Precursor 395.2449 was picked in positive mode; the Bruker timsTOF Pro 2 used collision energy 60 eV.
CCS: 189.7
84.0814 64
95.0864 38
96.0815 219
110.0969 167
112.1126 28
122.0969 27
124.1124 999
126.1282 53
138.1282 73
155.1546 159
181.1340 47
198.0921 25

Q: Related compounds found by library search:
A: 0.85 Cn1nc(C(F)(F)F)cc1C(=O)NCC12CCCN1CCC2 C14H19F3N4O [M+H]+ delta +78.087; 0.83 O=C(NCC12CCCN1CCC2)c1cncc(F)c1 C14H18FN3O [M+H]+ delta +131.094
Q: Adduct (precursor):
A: [M+H]+
Q: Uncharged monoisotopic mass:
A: 394.2369
Q: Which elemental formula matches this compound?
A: C23H30N4O2
Q: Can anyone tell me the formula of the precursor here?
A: C23H31N4O2+
Q: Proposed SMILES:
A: CN1CCCC1C1CCCN1C(=O)NCc1ccc(Cn2ccccc2=O)cc1
